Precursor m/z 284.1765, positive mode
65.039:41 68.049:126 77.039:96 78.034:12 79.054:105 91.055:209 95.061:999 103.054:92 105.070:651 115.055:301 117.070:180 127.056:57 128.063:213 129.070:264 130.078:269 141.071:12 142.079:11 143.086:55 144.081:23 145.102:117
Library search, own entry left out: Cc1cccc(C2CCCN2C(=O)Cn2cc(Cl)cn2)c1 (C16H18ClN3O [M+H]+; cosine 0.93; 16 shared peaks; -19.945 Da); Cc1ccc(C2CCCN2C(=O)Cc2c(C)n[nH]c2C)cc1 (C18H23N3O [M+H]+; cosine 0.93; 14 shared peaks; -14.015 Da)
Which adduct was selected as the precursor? [M+H]+
Which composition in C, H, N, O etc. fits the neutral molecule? C17H21N3O
Which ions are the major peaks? 130.078 C10H10+; 129.070 C10H9+; 128.063 C10H8+; 117.070 C9H9+; 115.055 C9H7+; 105.070 C8H9+; 95.061 C5H7N2+; 91.055 C7H7+
Identify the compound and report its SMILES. Cc1cnn(CC(=O)N2CCC(c3ccccc3C)C2)c1
Identified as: 2-(4-methyl-1H-pyrazol-1-yl)-1-[3-(2-methylphenyl)pyrrolidin-1-yl]ethan-1-one
Which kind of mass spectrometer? Bruker timsTOF Pro 2
Collision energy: 60 eV
Collision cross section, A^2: 172.5
